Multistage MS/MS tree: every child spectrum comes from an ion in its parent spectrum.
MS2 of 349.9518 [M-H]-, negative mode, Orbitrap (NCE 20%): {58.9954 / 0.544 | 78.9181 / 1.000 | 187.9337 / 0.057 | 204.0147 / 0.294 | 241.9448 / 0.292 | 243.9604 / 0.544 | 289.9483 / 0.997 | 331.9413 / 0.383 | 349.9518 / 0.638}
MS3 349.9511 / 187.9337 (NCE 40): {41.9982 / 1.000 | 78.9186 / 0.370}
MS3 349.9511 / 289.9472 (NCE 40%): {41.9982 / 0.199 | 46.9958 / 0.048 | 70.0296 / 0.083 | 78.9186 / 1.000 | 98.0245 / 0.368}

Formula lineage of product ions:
C11H13BrNO3S2-, minus C2H4S gives C9H9BrNO3S-
Proposed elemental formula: C11H14BrNO3S2. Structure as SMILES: C1SCCSCC1(O)CNC(=O)c1ccc(Br)o1. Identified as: 5-Bromo-N-[(6-hydroxy-1,4-dithiepan-6-yl)methyl]furan-2-carboxamide.
